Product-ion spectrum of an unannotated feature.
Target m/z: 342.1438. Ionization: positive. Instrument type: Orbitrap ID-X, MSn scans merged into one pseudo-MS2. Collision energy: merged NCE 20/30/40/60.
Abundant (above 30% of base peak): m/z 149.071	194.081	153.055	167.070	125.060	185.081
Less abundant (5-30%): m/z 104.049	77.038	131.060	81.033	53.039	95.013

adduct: [M+H]+
neutral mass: 341.1376
formula: C18H19N3O4
rdbe: 11
groups: methoxy; nitrile; benzene ring; pyridine
smiles: COc1cc(C=Nn2c(C)cc(C)c(C#N)c2=O)cc(OC)c1OC
name: 4,6-dimethyl-2-oxo-1-{[(1E)-(3,4,5-trimethoxyphenyl)methylene]amino}-1,2-dihydropyridine-3-carbonitrile
